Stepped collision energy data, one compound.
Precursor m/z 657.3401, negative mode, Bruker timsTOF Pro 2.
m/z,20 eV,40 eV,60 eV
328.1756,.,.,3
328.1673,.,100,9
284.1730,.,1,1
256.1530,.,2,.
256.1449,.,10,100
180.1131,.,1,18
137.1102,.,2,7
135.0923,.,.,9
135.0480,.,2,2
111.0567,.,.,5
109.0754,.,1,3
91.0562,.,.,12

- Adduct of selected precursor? [2M-H]-
- Peak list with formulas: 328.1673 C18H22N3O3-; 256.1449 C15H18N3O-; 180.1131 C9H14N3O-; 91.0562 C7H7-
- Elemental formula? C18H23N3O3
- SMILES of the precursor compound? CCn1cc(C(=O)NCCc2ccc(C(=O)O)cc2)c(C(C)C)n1
